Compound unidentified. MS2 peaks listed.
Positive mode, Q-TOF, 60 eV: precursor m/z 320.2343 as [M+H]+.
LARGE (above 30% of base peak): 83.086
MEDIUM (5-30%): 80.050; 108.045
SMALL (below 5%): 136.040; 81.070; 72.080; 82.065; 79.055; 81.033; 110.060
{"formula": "C18H29N3O2", "smiles": "CN(CC1CCCC1)C(=O)NCC(c1ccco1)N1CCCC1"}
